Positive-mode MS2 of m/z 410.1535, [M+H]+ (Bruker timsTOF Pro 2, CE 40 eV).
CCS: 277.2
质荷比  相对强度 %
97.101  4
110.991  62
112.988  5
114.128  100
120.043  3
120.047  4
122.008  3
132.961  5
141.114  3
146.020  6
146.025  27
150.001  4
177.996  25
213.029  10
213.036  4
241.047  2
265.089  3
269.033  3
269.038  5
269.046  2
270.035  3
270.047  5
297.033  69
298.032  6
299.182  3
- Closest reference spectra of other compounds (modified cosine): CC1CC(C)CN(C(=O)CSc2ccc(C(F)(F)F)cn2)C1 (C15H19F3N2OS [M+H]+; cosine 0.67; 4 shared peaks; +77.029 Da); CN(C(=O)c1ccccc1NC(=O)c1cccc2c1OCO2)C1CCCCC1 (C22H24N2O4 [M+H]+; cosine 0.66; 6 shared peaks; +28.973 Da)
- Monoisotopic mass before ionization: 409.1460
- Candidate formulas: C22H23N3O3S (+0.5 ppm), C14H24F5N3O3S (+0.9 ppm), C21H25ClFNO4 (+1.5 ppm), C16H31ClF3NOS2 (-6.2 ppm); 149 CHNOPSFCl formulas within 10 ppm
- Assigned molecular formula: C22H23N3O3S
- SMILES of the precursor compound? CC1CC(C)CN(C(=O)c2ccccc2NC(=O)c2ncoc2-c2cccs2)C1
